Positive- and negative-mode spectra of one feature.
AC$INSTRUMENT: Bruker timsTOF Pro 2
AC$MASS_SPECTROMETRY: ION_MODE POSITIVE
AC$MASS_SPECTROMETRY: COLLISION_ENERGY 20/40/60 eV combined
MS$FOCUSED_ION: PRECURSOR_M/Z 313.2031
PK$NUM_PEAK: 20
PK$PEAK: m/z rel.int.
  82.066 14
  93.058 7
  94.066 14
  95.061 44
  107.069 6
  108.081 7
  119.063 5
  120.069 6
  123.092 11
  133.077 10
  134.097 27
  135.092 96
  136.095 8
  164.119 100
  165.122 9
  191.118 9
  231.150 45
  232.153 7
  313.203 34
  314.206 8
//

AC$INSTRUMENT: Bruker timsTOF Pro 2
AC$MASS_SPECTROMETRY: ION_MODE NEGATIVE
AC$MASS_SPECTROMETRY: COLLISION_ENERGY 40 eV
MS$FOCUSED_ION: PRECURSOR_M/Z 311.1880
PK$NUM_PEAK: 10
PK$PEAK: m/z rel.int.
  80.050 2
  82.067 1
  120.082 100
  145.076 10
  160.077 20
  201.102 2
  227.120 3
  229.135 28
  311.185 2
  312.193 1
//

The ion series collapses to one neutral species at 312.1958 from 313.2031 as [M+H]+, 312.1953 from 311.1880 as [M-H]-.
{"formula": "C18H24N4O", "fragments": "from the [M-H]- precursor, 229.135 C14H17N2O-; 160.077 C10H10NO-; 145.076 C9H9N2-; 120.082 C8H10N-", "smiles": "c1c(C)cc(C)cc1NC(=O)CN1CCCC1c1ccnn1C"}
